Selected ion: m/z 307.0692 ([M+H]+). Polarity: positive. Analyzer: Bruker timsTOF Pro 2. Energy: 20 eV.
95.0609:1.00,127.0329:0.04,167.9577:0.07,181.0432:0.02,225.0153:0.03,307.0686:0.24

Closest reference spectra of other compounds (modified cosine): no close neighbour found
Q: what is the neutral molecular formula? C13H14N4OS2
Which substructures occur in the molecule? thioether; thiophene; pyrazole; pyrimidine
Propose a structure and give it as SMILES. CCn1c(SCc2cnn(C)c2)nc2ccsc2c1=O
